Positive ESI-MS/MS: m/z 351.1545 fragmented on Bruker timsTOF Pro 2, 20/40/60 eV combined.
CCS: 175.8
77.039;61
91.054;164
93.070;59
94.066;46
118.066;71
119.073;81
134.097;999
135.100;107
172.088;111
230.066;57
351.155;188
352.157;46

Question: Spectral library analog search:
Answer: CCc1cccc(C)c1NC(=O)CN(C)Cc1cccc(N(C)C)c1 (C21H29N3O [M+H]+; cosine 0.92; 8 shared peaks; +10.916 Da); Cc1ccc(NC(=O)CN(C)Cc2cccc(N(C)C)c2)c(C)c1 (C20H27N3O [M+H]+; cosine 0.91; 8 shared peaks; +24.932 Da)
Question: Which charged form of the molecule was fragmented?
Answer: [M+H]+
Question: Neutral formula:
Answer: C16H17F3N6
Question: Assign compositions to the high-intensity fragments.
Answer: 134.097 C9H12N+, 118.066 C8H8N+, 93.070 C7H9+, 91.054 C7H7+, 77.039 C6H5+
Question: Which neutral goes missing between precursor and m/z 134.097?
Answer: C7H6F3N5
Question: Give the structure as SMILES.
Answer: CN(C)c1cccc(CN(C)c2nc(C(F)(F)F)nc3[nH]cnc23)c1
